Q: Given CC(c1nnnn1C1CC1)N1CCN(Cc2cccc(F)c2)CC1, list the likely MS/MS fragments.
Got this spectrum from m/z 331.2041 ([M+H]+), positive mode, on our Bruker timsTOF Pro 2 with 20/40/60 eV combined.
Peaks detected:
| m/z | rel. int. | ion |
|---|---|---|
| 221.146 | 100 | C13H18FN2+ |
| 109.046 | 22 | C7H6F+ |
| 164.088 | 9 | C10H11FN+ |
| 84.082 | 7 | C5H10N+ |
| 112.100 | 4 | C6H12N2+ |
| 97.077 | 3 | C5H9N2+ |
Ion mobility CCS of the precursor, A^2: 175.7
